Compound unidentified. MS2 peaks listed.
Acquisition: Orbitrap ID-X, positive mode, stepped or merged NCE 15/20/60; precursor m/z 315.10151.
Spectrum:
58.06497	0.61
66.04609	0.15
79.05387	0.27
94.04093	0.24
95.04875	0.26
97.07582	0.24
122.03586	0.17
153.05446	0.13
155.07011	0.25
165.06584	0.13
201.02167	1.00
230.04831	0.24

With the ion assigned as [M+H]+, the free molecule has mass 315.10151 - 1.0073 = 314.0942.
Exam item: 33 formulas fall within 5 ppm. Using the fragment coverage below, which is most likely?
C11H12F2N6O3 +1.1 ppm, 100%
C13H18N2O5S +1.9 ppm, 100%
C11H20F2N2O2S2 +2.6 ppm, 92%
C13H18N2O5S and C11H12F2N6O3 tie on the fragments. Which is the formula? C13H18N2O5S (+1.9 ppm, RDBE 6).
Top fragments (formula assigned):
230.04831 C9H12NO4S+, loss of C4H7NO
201.02167 C8H9O4S+, loss of C5H10N2O
97.07582 C5H9N2+, loss of C8H10O5S
95.04875 C6H7O+, loss of C7H12N2O4S
94.04093 C6H6O+, loss of C7H13N2O4S
79.05387 C6H7+, loss of C7H12N2O5S
58.06497 C3H8N+, loss of C10H11NO5S
Fragment-to-structure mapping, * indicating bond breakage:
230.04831 *CNS(=O)(=O)c1ccc(OC)c(OC)c1
201.02167 *S(=O)(=O)c1ccc(OC)c(OC)c1
58.06497 *NC1CC1
The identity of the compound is COc1ccc(S(=O)(=O)NCC(=O)NC2CC2)cc1OC, formula C13H18N2O5S.
